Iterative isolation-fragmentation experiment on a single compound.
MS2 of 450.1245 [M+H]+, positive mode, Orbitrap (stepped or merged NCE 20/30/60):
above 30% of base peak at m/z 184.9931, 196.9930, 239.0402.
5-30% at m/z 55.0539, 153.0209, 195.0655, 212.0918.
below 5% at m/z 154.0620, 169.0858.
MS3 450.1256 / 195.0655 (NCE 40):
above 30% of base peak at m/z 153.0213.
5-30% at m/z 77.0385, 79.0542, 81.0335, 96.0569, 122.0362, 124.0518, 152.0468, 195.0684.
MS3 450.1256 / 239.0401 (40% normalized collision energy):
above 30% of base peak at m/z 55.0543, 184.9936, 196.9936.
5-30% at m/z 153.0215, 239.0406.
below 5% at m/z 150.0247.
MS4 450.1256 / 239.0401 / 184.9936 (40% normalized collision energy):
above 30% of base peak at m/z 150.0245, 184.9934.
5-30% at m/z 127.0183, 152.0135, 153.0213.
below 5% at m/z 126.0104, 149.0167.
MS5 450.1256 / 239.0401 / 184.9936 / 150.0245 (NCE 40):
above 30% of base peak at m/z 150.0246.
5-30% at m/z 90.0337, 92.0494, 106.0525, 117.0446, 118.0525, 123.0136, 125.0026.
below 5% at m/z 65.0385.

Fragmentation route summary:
C21H25ClN3O4S+, minus C11H14ClN3S gives C10H11O4+
C21H25ClN3O4S+, minus C10H13NO4 gives C11H12ClN2S+, minus C4H6 gives C7H6ClN2S+, minus Cl gives C7H6N2S+
FORMULA	C21H24ClN3O4S
SMILES	COc1cc(C(=O)NC(=S)Nc2cccc(Cl)c2N2CCCC2)cc(OC)c1OC
NAME	N-{[3-chloro-2-(pyrrolidin-1-yl)phenyl]carbamothioyl}-3,4,5-trimethoxybenzamide
